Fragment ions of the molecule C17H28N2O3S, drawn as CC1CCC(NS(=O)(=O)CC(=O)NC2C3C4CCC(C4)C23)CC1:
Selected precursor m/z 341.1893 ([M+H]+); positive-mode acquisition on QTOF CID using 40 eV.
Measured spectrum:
strong (>30%): 79.0546 107.0862 228.0690 136.1126 97.1017
medium (5-30%): 150.0921 124.1128 186.0591 245.0952 164.1076 77.0391 91.0546 122.0971
weak (<5%): 230.0648 105.0704 69.0704 139.0184
